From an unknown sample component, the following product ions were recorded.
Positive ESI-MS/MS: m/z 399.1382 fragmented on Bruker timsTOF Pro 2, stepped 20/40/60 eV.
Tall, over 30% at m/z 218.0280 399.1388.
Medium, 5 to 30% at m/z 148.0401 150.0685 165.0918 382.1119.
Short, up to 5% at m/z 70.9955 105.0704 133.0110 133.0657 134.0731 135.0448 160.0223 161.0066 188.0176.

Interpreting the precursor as [M+H]+ gives M = 399.1382 - 1.0073, i.e. 398.1309 Da.
Note: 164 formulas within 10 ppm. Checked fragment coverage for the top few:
C14H22N8O2S2 +0.5 ppm, 100%
C16H17F3N6O3 -1.3 ppm, 100%
C19H16F2N6O2 +1.6 ppm, 100%
C21H22N2O4S +2.2 ppm, 100%
Although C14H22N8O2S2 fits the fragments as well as C21H22N2O4S does, the formula is C21H22N2O4S (+2.2 ppm, RDBE 12).
Assign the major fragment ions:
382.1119 C21H20NO4S+, loss of ammonia (H3N)
218.0280 C11H8NO2S+, loss of C10H15NO2
165.0918 C10H13O2+, loss of C11H10N2O2S
150.0685 C9H10O2+, loss of C12H13N2O2S
Proposed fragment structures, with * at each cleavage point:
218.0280 *Cc1csc(-c2ccc3c(c2)OCO3)n1
165.0918 *CCc1ccc(OC)c(OC)c1
150.0685 *Cc1ccc(OC)c(OC)c1
The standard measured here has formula C21H22N2O4S and structure COc1ccc(CCNCc2csc(-c3ccc4c(c3)OCO4)n2)cc1OC.
